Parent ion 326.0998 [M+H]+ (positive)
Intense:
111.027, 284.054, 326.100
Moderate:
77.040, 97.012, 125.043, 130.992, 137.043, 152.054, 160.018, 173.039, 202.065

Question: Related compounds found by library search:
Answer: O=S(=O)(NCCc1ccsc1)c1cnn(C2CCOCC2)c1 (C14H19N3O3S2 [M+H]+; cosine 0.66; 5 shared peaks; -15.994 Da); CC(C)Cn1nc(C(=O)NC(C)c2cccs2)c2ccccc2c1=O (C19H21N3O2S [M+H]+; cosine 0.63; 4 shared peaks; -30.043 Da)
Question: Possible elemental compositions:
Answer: C16H14F3NO3 (-0.2 ppm), C14H19N3O2S2 (+2.0 ppm), C8H17Cl2N9O (-2.4 ppm); 61 CHNOPSFCl formulas within 10 ppm
Question: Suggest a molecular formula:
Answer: C14H19N3O2S2
Question: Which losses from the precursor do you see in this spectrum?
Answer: C3H6 (propene) to 284.054
Question: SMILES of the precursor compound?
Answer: CC1c2ccsc2CCN1S(=O)(=O)c1cnn(C(C)C)c1
Question: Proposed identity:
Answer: 4-({4-methyl-4H,5H,6H,7H-thieno[3,2-c]pyridin-5-yl}sulfonyl)-1-(propan-2-yl)-1H-pyrazole
Question: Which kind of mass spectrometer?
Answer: Bruker timsTOF Pro 2
Question: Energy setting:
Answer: 20/40/60 eV combined
Question: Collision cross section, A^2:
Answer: 171.9
